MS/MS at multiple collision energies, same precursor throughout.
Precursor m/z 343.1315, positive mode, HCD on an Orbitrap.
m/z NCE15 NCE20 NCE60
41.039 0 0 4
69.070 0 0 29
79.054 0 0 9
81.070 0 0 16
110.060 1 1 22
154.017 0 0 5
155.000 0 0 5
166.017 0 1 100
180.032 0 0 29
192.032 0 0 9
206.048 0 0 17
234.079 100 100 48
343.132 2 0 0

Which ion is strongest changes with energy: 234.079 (C12H13ClN3+) at the low end, 166.017 (C7H5ClN3+) at the high end.
ADDUCT	[M+H]+
FRAGMENTS	234.079 C12H13ClN3+, 206.048 C10H9ClN3+, 180.032 C8H7ClN3+, 166.017 C7H5ClN3+, 110.060 C6H8NO+, 81.070 C6H9+, 69.070 C5H9+
FORMULA	C18H19ClN4O
SMILES	Cc1cc(OCC2CCN(c3ncc(C#N)cc3Cl)CC2)ccn1
